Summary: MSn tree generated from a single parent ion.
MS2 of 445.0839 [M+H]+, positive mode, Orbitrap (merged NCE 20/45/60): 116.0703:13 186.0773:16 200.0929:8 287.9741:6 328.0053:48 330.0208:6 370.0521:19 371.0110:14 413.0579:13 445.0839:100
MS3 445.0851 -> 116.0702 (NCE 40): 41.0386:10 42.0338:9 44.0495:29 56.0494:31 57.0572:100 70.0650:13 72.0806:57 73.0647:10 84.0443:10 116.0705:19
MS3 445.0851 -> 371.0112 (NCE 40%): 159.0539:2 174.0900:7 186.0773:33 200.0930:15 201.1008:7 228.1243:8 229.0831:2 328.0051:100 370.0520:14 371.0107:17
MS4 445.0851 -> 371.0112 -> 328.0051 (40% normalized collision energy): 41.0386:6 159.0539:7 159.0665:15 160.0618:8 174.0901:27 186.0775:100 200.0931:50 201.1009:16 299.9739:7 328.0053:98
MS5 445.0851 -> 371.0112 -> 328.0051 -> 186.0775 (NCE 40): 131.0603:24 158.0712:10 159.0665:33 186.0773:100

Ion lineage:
C15H22IN6O2+ -(C10H12IN5)-> C5H10NO2+
C15H22IN6O2+ -(C4H10O)-> C11H12IN6O+ -(CHNO)-> C10H11IN5+
1. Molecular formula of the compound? C15H21IN6O2
2. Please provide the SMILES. COC(=O)NC(C)CNc1nccc(-c2cn(C(C)C)nc2I)n1
